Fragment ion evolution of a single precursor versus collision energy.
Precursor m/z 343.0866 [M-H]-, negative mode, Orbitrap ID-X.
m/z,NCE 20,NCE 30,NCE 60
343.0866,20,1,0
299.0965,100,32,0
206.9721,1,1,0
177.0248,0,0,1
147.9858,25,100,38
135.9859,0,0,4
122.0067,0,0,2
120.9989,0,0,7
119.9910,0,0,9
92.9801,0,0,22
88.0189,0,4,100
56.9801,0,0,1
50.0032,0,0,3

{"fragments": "299.0965 C15H15N4OS-, 147.9858 C7H2NOS-", "formula": "C16H16N4O3S", "smiles": "Cn1nccc1CN(C(=O)c1cc2scc(C(=O)O)c2[nH]1)C1CC1"}
